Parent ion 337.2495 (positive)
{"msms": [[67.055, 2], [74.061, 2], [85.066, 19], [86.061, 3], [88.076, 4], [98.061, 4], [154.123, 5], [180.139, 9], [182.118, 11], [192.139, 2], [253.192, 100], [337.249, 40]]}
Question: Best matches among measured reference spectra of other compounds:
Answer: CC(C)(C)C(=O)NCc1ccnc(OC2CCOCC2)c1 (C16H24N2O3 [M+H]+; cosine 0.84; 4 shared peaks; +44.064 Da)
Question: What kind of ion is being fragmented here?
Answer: [M+H]+
Question: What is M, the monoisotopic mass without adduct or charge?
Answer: 336.2413
Question: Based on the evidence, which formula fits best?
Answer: C19H32N2O3
Question: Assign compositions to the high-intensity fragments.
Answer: 253.192 C14H25N2O2+; 182.118 C10H16NO2+; 85.066 C5H9O+
Question: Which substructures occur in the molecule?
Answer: amide; tertiary amine; piperidine; pyrrolidine
Question: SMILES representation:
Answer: O=C(C1CC12CCN(CCOC1CCCCO1)CC2)N1CCCC1
Question: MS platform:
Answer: Bruker timsTOF Pro 2
Question: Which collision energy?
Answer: stepped 20/40/60 eV
Question: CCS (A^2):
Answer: 185.0
